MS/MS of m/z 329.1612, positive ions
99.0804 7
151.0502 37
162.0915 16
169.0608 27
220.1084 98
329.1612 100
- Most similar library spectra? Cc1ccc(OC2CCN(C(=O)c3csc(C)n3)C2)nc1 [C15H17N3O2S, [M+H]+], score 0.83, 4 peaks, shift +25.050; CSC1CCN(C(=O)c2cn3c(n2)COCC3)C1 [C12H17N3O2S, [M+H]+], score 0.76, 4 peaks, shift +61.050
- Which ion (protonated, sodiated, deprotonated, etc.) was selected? [M+H]+
- Give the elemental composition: C17H20N4O3
- Assigned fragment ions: 220.1084 C11H14N3O2+; 162.0915 C10H12NO+; 151.0502 C7H7N2O2+
- Unsaturation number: 10
- Connectivity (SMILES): Cc1cccc(OC2CCN(C(=O)c3cc4n(n3)CCCO4)C2)n1
- Instrument: Orbitrap ID-X
- Energy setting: NCE 20
